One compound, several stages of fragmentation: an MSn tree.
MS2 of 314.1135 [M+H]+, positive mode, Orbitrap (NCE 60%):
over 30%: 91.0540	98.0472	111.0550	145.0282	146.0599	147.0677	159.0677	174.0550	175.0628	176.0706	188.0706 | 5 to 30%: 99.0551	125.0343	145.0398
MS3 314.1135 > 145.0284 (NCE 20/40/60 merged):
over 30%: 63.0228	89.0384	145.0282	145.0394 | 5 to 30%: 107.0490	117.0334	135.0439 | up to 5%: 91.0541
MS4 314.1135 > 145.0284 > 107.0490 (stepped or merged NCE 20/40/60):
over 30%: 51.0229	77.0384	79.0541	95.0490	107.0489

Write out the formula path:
C16H16N3O4+ -(C7H11N3O2)-> C9H5O2+
FORMULA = C16H15N3O4
SMILES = Cc1cc(NC(=O)COc2cccc3c(=O)n(C)ccc23)no1
